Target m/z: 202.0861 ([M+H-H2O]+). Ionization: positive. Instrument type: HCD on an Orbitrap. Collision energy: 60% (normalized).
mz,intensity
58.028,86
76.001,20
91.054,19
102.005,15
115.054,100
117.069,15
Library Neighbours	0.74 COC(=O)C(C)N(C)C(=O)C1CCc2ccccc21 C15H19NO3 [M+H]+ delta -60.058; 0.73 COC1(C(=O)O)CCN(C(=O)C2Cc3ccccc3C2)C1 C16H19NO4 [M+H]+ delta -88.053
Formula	C12H13NO3
Diagnostic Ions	91.054 = benzyl/tropylium
Smiles	CN1C(=O)CC(C(=O)O)C1c1ccccc1
Name	1-methyl-5-oxo-2-phenylpyrrolidine-3-carboxylic acid
